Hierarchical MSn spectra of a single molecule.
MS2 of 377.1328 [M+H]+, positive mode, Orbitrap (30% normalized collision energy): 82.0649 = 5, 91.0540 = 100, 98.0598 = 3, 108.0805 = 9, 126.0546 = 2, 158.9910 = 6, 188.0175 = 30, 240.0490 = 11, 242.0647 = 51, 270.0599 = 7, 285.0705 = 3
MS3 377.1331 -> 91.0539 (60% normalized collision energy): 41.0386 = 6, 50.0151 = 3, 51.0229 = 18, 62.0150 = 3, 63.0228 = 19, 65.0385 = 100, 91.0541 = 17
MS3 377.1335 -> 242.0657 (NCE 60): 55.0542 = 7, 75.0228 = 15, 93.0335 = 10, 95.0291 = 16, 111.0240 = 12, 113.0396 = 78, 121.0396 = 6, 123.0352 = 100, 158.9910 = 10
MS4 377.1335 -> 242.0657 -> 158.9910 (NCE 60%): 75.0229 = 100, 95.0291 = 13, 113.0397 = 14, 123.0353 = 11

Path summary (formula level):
C19H22FN2O3S+ -(C12H15FN2O3S)-> C7H7+
C19H22FN2O3S+ -(C8H9NO)-> C11H13FNO2S+ -(C5H9N)-> C6H4FO2S+
Formula	C19H21FN2O3S
Smiles	O=C(NCc1ccccc1)C1CCN(S(=O)(=O)c2ccccc2F)CC1
